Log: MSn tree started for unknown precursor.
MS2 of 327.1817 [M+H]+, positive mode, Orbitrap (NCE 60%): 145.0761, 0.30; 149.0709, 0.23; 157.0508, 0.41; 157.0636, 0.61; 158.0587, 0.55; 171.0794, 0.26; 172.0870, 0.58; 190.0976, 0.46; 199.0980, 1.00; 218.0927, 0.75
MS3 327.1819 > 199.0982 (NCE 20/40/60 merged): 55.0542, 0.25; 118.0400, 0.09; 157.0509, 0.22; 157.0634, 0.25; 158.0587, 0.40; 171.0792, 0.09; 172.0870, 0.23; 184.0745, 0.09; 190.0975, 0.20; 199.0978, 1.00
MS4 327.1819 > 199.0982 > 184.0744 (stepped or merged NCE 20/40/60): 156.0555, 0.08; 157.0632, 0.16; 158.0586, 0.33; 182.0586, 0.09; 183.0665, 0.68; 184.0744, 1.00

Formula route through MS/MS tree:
C18H23N4O2+ -(C7H12O2)-> C11H11N4+ -(CH3)-> C10H8N4+
- Give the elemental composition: C18H22N4O2
- Inferred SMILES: O=C(c1ccnc2nc(CC3CC3)[nH]c12)N1CCOCC12CCC2
